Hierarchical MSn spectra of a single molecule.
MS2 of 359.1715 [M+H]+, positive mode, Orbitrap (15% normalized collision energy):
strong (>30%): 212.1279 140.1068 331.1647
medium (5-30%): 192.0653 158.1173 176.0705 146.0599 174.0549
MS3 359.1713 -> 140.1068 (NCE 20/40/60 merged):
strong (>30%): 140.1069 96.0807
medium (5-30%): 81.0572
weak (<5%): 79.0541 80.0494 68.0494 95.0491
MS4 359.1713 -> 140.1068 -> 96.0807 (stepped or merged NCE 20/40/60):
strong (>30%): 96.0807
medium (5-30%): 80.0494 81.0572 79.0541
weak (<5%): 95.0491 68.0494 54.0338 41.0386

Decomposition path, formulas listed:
C18H23N4O4+ -(C10H9N3O3)-> C8H14NO+ -(C2H4O)-> C6H10N+
formula: C18H22N4O4
smiles: O=C(O)CCC1CCCN(C(=O)CCn2nnc3ccccc3c2=O)C1
